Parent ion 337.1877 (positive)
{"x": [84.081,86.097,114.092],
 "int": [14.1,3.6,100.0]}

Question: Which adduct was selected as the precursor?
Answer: [M+H]+
Question: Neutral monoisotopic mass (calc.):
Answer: 336.1798
Question: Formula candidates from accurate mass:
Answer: C16H24N4O4 (+2.0 ppm), C16H32O3S2 (+3.4 ppm), C14H23F3N4O2 (+9.3 ppm), C21H24N2O2 (-10.0 ppm); 29 CHNOPSFCl formulas within 10 ppm
Question: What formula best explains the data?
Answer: C16H24N4O4
Question: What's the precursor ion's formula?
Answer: C16H25N4O4+
Question: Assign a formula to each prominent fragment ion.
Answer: 114.092 C6H12NO+; 86.097 C5H12N+; 84.081 C5H10N+
Question: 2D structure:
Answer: C1(C(=O)N2CC(OCc3nc(C4CC4)no3)C2)COCCN1CC
Question: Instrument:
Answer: Bruker timsTOF Pro 2
Question: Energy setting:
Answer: 40 eV
Question: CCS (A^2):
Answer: 185.6
